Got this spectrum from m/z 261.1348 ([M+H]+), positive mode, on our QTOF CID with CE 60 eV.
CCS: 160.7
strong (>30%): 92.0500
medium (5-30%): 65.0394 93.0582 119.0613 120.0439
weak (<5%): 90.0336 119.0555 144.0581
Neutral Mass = 260.1273
Candidate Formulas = C13H16N4O2 (+0.8 ppm), C8H16F4N4O (+5.8 ppm), C12H20O6 (+5.9 ppm), C12H21ClN2O2 (-6.3 ppm), C7H18F2N4O4 (-8.0 ppm); 11 CHNOPSFCl formulas within 10 ppm
Formula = C13H16N4O2
Precursor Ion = C13H17N4O2+
Fragments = 93.0582 C6H7N+; 92.0500 C6H6N+; 90.0336 C6H4N+
Smiles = o1nc(C(C)(C)NC(C)=O)nc1-c1ccc(C)nc1
Name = N-{2-[5-(6-methylpyridin-3-yl)-1,2,4-oxadiazol-3-yl]propan-2-yl}acetamide
